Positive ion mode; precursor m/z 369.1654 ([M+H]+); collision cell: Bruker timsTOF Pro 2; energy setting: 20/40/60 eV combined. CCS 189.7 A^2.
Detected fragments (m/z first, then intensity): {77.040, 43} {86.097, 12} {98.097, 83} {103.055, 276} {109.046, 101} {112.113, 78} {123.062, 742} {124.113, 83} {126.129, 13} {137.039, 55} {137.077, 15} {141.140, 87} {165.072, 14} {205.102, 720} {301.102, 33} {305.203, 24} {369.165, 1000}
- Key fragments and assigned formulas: 301.102 C13H18FN2O3S+, 123.062 C8H8F+, 109.046 C7H6F+, 98.097 C6H12N+
- Propose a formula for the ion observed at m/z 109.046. C7H6F+
- What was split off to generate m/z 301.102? C5H8
- MolecularFormula: C18H25FN2O3S
- What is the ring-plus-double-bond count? 7
- What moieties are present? amide; sulfonamide; benzene ring; aryl fluoride
- Please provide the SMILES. CC(CC(=O)N1CC(S(=O)(=O)NC2CCCC2)C1)c1ccccc1F
